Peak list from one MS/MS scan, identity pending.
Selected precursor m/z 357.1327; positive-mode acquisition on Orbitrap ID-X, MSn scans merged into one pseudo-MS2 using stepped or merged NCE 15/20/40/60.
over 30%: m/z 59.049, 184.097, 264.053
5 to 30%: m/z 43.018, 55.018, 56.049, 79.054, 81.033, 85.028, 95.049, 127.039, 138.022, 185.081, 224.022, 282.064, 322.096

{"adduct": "[M+NH4]+", "formula": "C12H21NO8S", "name": "topiramate", "smiles": "CC1(C)OC2COC3(COS(N)(=O)=O)OC(C)(C)OC3C2O1"}
